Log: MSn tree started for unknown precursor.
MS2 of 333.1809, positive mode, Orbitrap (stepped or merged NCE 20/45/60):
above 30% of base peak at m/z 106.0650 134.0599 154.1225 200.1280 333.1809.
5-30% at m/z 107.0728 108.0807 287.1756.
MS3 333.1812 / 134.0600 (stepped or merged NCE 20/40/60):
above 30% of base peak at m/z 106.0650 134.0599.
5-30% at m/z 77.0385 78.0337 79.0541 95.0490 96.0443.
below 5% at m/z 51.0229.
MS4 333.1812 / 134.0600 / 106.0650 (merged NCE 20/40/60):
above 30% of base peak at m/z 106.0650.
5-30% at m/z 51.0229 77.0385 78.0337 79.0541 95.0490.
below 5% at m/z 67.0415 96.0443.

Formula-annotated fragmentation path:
C18H25N2O4+, minus C10H17NO3 gives C8H8NO+, minus CO gives C7H8N+
State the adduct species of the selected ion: [M+H]+
Which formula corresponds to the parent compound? C18H24N2O4
Q: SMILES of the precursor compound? Cc1ccncc1CC(=O)N1CCC(C2CCC(C(=O)O)O2)CC1
